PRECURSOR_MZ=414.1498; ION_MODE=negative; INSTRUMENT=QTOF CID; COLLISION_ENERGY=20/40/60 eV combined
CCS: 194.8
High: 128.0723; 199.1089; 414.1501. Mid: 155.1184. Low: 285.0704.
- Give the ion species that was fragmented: [M-H]-
- What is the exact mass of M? 415.1566
- Possible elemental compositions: C12H27FN7O4PS (+0.9 ppm), C21H25N3O4S (+1.2 ppm), C18H26F5NO2S (-8.1 ppm); 142 CHNOPSFCl formulas within 10 ppm
- Which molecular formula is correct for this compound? C21H25N3O4S
- Ion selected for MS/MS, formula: C21H24N3O4S-
- Note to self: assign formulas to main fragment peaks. 285.0704 C15H13N2O2S-; 199.1089 C9H15N2O3-; 155.1184 C8H15N2O-; 128.0723 C6H10NO2-
- SMILES: Cc1ccc(-c2nc(CC(=O)N(C)CC(=O)N3CCC(C(=O)O)CC3)cs2)cc1
